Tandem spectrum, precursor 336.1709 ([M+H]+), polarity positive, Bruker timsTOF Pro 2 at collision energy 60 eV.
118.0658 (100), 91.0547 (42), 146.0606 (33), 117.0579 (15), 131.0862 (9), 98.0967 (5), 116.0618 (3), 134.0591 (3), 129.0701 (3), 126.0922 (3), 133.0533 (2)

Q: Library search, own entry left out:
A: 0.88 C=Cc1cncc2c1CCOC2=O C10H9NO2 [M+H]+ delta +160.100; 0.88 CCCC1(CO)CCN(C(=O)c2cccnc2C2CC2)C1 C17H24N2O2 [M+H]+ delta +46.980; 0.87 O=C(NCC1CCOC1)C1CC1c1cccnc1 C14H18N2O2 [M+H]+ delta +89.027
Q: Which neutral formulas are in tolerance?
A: C20H21N3O2 (+0.7 ppm), C15H22ClN7 (+3.3 ppm), C9H24ClF2N7O2 (-3.5 ppm); 37 CHNOPSFCl formulas within 10 ppm
Q: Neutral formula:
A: C20H21N3O2
Q: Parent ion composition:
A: C20H22N3O2+
Q: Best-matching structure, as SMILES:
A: C1(=O)Cc2cc(CNC(=O)NCC3CC3c3ccccc3)ccc2N1
